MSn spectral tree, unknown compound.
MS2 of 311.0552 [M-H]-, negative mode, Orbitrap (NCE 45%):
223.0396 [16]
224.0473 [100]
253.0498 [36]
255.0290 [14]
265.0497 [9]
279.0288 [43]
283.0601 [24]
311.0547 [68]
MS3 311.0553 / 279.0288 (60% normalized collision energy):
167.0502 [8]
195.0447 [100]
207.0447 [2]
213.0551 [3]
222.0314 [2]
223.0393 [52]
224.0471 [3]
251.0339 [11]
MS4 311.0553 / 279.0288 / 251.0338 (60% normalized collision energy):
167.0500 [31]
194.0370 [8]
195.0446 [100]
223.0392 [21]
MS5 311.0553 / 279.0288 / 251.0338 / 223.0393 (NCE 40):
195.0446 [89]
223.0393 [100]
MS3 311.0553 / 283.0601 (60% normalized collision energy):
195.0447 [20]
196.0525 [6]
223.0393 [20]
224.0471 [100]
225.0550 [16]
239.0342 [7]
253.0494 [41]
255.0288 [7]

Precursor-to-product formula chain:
C17H11O6-, minus CH4O gives C16H7O5-, minus CO gives C15H7O4-, minus CO gives C14H7O3-
C17H11O6-, minus CO gives C16H11O5-
Which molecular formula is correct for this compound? C17H12O6
Compound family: Benzenoids > Anthracenes > Anthracenecarboxylic acids and derivatives
NPClassifier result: Polyketides; Polycyclic aromatic polyketides
Structure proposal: c1cc(O)c2c(c1)C(=O)c1cc(O)c(C(=O)OC)c(C)c1C2=O
What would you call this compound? aloesaponarin I
Reference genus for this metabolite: Aloe
